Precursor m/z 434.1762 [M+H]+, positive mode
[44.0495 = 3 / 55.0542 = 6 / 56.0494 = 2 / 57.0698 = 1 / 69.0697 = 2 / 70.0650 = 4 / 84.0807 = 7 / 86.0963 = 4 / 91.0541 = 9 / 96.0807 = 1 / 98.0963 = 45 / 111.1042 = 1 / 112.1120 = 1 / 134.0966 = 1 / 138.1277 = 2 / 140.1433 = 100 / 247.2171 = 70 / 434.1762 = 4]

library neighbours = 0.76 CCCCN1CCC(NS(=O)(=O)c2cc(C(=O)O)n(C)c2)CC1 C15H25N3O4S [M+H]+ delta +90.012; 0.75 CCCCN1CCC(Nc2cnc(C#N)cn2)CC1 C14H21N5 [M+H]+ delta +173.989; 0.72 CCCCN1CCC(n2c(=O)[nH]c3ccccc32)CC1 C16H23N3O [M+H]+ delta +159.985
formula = C23H29Cl2N3O
smiles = C1CN(CCCC)CCC1N(Cc1ccccc1)C(=O)Nc1ccc(Cl)c(Cl)c1
name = NAcM-OPT
instrument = Orbitrap ID-X
collision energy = merged NCE 20/30/60
